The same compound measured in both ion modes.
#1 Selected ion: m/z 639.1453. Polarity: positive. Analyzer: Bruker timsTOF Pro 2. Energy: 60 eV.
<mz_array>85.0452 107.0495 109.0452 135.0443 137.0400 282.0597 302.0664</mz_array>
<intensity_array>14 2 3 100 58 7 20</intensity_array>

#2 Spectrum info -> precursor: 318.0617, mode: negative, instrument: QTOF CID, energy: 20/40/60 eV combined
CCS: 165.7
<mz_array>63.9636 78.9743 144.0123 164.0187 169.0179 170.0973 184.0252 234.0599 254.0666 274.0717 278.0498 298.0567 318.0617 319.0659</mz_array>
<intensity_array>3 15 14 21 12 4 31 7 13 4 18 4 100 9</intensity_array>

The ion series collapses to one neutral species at 319.0690 from 639.1453 as [2M+H]+; 319.0690 from 318.0617 as [M-H]-.
Molecular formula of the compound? C13H15F2NO4S. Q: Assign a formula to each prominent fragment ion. from the [2M+H]+ precursor, 135.0443 C8H7O2+; 85.0452 C5H6F+. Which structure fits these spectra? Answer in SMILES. O=C(O)c1cccc(CNS(=O)(=O)CC2CC(F)(F)C2)c1. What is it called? 3-{[(3,3-difluorocyclobutyl)methanesulfonamido]methyl}benzoic acid.
